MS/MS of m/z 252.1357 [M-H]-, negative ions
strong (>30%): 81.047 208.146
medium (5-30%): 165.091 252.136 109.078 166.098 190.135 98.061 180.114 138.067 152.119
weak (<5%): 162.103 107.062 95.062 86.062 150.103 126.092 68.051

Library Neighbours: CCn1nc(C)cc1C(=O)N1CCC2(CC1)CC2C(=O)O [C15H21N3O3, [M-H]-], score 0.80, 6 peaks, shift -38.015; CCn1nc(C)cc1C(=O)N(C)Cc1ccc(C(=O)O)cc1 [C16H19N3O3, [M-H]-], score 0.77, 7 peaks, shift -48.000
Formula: C12H19N3O3
Precursor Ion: C12H18N3O3-
Smiles: CCCN(CC(=O)O)C(=O)c1cc(C)nn1CC
Instrument: Bruker timsTOF Pro 2
Collision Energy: stepped 20/40/60 eV
Ccs: 163.5
